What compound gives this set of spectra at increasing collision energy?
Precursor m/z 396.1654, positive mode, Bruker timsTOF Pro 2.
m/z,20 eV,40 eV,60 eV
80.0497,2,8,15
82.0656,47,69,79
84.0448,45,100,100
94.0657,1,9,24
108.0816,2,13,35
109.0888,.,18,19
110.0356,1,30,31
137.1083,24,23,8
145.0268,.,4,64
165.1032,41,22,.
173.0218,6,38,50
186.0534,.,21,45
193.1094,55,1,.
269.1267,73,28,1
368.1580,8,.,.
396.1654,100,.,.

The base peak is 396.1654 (C18H21F3N5O2+) when the collision energy is low and 84.0448 (C4H6NO+) when it is high.
ADDUCT: [M+H]+
FORMULA: C18H20F3N5O2
SMILES: O=C(c1ccc(C(F)(F)F)cc1)N(C)C1CCN(C(=O)c2cn(C)nn2)CC1
